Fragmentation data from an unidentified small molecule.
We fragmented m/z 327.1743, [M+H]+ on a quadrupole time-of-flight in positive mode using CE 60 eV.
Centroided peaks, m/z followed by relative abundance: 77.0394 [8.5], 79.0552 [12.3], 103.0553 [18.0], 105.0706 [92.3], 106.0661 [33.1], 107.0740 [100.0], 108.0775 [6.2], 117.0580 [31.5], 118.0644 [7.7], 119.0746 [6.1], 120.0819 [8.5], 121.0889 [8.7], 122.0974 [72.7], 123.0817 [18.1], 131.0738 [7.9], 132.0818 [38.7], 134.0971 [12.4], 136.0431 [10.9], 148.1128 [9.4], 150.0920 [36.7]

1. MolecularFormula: C16H26N2O3S
2. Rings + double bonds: 5
3. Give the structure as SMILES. CCS(=O)(=O)N(C)CC(=O)N(c1cc(C)ccc1C)C(C)C
4. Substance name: N-(2,5-dimethylphenyl)-2-(N-methylethanesulfonamido)-N-(propan-2-yl)acetamide
